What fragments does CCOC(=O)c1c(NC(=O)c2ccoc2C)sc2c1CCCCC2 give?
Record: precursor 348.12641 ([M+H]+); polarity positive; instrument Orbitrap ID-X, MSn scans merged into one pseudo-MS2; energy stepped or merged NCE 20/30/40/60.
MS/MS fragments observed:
(43.01782,236) [C2H3O+] (53.03851,107) [C4H5+] (109.02815,1000) [C6H5O2+] (302.08454,654) [C16H16NO3S+] (348.12621,239) [C18H22NO4S+]
